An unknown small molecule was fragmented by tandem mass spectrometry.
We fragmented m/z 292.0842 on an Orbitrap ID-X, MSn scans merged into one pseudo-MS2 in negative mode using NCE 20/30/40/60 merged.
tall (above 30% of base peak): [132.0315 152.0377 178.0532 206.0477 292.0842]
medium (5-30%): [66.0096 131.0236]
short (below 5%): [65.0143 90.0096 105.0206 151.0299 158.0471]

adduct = [M-H]-
formula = C12H12FN5O3
smiles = C#CC1(CO)OC(n2cnc3c(N)nc(F)nc32)CC1O
name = Islatravir
